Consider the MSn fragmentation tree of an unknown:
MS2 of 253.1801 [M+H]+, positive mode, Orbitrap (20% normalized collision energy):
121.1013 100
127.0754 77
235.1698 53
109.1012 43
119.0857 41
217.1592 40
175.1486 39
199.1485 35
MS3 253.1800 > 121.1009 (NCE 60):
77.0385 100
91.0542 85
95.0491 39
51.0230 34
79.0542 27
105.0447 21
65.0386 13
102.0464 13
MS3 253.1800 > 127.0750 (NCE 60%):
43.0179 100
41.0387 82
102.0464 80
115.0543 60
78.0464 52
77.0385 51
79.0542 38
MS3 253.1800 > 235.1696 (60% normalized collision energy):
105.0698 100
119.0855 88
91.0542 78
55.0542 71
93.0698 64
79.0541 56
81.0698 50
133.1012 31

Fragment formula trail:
C15H25O3+ -(C6H12O3)-> C9H13+
C15H25O3+ -(C8H14O)-> C7H11O2+
C15H25O3+ -(H2O)-> C15H23O2+
Candidate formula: C15H24O3
What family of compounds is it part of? Fatty acids and conjugates
Top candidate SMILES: C(C)(C)C(C=CC(=C)CCC(C)=O)CCC(=O)O
Identity: (4S)-7-methylidene-10-oxo-4-(propan-2-yl)undec-5-enoic acid
